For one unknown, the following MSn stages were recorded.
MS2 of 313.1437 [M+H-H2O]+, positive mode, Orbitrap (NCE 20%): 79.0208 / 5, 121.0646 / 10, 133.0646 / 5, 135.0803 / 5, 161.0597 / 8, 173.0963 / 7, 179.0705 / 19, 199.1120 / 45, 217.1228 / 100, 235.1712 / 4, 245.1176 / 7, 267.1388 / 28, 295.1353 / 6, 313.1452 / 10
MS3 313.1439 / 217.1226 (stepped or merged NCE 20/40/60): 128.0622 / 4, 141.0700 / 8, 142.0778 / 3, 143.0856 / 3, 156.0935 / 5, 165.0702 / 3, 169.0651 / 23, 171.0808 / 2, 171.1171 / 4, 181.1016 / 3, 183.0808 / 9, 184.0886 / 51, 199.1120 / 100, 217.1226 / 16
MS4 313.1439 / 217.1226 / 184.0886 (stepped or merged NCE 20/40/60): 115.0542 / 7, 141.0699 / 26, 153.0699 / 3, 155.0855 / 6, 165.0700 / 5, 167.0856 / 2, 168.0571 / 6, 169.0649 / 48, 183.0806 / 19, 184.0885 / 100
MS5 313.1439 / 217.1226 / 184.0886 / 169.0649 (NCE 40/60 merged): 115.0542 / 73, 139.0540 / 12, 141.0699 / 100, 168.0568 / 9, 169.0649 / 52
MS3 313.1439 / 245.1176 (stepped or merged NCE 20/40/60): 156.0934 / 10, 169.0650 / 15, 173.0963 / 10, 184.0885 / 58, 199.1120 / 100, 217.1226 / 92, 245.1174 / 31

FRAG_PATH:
C19H21O4+, minus C5H4O2 gives C14H17O2+, minus CH5O gives C13H12O+, minus CH3 gives C12H9O+
C19H21O4+, minus C4H4O gives C15H17O3+
Formula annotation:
C19H22O5
Report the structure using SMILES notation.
CC1=CC(=O)CC2C1(O)CCC(C)C21CC(c2ccoc2)OC1=O
Compound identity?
5'-(furan-3-yl)-4a-hydroxy-4,7-dimethylspiro[5,6,7,8a-tetrahydro-1H-naphthalene-8,3'-oxolane]-2,2'-dione
